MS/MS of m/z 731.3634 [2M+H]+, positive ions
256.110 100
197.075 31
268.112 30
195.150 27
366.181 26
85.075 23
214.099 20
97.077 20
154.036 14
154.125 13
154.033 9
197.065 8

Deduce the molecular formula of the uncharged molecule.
C18H27N3O3S
Assign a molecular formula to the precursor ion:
C36H55N6O6S2+
2D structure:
CCCc1ncc(C(=O)N2CCN(C(C)=O)C3(CCOCC3)CC2)s1
MS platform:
Bruker timsTOF Pro 2
Which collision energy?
60 eV
Collision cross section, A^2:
262.7
